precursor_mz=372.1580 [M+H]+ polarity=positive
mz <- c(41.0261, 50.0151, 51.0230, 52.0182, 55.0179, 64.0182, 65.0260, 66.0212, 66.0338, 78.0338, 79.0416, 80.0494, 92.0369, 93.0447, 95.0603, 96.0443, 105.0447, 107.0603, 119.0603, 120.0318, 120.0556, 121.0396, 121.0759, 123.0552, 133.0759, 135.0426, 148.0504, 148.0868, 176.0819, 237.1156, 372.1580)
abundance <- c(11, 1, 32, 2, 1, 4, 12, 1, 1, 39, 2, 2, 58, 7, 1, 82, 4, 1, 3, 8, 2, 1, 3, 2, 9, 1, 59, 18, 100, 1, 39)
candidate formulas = C19H22ClN5O (-1.5 ppm), C17H26NO6P (+2.6 ppm), C16H22F5NO3 (-3.4 ppm), C14H24F3N3O3S (+4.5 ppm); 39 CHNOPSFCl formulas within 5 ppm
formula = C19H22ClN5O
class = Organoheterocyclic compounds > Diazinanes > Piperazines
smiles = O=c1n(CCCN2CCN(c3cccc(Cl)c3)CC2)nc2ccccn12
name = trazodone
instrument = Orbitrap ID-X, MSn scans merged into one pseudo-MS2
collision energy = stepped or merged NCE 20/40/45/60
